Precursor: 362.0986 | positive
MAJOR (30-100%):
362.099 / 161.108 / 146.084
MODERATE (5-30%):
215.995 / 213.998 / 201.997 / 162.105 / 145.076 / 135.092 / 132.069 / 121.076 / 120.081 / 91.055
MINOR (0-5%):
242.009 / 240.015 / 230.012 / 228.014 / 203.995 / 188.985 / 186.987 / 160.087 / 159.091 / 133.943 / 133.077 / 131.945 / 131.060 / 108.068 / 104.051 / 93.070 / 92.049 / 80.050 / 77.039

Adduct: [M+H]+
Formula: C16H20BrN5
Smiles: Cc1nccc(C2CCCN(c3nc(C)nc(C)c3Br)C2)n1
Instrument: Bruker timsTOF Pro 2
Collision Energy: stepped 20/40/60 eV
Ccs: 171.6
